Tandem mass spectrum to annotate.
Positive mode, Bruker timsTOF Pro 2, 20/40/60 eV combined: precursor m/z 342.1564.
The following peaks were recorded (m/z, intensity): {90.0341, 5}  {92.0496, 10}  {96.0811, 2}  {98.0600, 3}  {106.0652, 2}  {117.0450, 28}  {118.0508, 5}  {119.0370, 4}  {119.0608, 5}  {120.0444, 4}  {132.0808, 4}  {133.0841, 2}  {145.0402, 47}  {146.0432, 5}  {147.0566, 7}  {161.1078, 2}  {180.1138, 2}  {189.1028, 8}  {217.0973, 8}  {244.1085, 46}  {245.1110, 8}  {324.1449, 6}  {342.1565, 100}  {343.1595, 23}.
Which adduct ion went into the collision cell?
[M+H]+
Write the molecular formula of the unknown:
C17H19N5O3
Annotation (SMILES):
Cc1noc(CC2(O)CCCN(C(=O)c3ccc4cncn4c3)C2)n1
